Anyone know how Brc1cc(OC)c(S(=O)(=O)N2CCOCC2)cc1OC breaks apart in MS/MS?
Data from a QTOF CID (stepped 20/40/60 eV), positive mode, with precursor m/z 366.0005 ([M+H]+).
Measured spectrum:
mass/charge: 78.0465,108.0568,136.0520,214.9691,278.9329,366.0016
relative abundance: 0.652,1.000,0.356,0.447,0.398,0.412
annotation: -,C7H8O+,C8H8O2+,C8H8BrO2+,C8H8BrO4S+,C12H17BrNO5S+
CCS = 168.5
